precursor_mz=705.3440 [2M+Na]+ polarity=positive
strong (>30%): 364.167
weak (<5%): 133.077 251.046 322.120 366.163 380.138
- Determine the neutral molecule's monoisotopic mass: 341.1773
- Identify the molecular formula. C16H27N3O3S
- Give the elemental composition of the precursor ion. C32H54N6NaO6S2+
- Double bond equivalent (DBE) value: 5
- Suggested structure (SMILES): CC1CCCCC1NC(=O)C(C)S(=O)(=O)c1nccn1C(C)C
- Instrument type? Bruker timsTOF Pro 2
- Collision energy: 20/40/60 eV combined
- CCS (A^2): 260.1
